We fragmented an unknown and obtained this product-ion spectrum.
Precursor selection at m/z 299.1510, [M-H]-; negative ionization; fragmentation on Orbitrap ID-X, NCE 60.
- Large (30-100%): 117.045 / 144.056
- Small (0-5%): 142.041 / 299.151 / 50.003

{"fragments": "144.056 C8H6N3-, 142.041 C8H4N3-, 117.045 C7H5N2-", "formula": "C16H20N4O2", "rdbe": "9", "smiles": "O=C(NC1CCC(CO)CC1)c1ccc(-c2cn[nH]c2)cn1"}
